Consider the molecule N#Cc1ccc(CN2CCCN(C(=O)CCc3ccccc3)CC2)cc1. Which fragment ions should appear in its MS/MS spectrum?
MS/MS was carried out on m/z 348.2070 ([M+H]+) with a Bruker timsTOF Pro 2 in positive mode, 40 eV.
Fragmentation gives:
91.0551	16
105.0706	100
116.0502	38
159.0918	10
173.1086	18
188.1198	10
190.1236	10
216.1504	49
Ion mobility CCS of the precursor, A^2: 185.2
